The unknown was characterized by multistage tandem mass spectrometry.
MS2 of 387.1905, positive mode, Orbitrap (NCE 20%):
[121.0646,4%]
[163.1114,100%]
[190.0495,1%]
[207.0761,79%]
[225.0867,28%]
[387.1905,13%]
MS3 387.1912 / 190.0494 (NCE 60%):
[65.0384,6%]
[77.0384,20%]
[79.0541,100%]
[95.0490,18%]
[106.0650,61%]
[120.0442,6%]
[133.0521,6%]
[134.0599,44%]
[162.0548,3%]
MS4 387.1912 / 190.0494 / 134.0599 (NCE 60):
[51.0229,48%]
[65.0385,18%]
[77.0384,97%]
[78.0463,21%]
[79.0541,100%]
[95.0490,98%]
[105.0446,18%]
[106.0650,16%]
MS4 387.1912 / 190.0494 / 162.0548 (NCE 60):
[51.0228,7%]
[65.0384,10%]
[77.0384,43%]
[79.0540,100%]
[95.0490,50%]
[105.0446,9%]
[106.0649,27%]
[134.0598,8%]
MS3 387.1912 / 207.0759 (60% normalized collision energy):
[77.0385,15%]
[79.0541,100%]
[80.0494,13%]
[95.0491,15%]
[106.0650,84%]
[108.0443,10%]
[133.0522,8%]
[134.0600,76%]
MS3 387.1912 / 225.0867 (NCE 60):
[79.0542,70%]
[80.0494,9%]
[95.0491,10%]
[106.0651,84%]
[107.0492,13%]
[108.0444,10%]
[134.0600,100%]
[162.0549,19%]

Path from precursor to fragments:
C21H27N2O5+, minus C11H19NO2 gives C10H8NO3+, minus C2O2 gives C8H8NO+
C21H27N2O5+, minus C11H19NO2 gives C10H8NO3+, minus CO gives C9H8NO2+
C21H27N2O5+, minus C11H16O2 gives C10H11N2O3+
C21H27N2O5+, minus C11H14O gives C10H13N2O4+
Q: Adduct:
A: [M+H]+
Q: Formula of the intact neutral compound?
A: C21H26N2O5
Q: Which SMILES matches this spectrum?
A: COc1ccc(CC(C)(C)NCC(O)c2cc(O)cc3c2OCC(=O)N3)cc1
Q: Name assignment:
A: Olodaterol
